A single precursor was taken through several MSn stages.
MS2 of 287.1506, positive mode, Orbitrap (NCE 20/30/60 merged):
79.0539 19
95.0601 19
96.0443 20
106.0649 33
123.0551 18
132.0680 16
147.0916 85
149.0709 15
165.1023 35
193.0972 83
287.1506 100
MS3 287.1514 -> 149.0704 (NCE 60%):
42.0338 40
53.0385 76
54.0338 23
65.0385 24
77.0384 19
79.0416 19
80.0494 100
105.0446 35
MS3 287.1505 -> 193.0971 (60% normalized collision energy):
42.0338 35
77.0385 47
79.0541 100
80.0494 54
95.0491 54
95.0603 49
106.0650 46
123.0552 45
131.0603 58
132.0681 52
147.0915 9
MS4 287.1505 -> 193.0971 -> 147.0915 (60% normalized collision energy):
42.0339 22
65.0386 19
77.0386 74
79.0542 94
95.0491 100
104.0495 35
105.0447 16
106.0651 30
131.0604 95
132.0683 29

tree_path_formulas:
C15H19N4O2+ -(C7H10N2O)-> C8H9N2O+
C15H19N4O2+ -(C5H6N2)-> C10H13N2O2+ -(CH2O2)-> C9H11N2+
ADDUCT: [M+H]+
FORMULA: C15H18N4O2
SMILES: Cn1cc(C(=O)Nc2ccncc2)c(C2CCOCC2)n1
